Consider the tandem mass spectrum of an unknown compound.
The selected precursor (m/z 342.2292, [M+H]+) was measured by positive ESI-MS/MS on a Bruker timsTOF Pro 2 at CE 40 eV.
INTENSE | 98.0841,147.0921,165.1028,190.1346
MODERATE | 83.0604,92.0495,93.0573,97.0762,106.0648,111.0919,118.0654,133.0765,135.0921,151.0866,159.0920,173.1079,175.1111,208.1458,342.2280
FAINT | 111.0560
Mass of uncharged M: 341.2216
Loss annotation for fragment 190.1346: C8H12N2O
So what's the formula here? C19H27N5O
Substructure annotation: tertiary amine, pyridine, piperazine, imidazole
Structure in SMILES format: c1(C2OCCC2CN2CCN(Cc3ccccn3)CC2)nccn1C
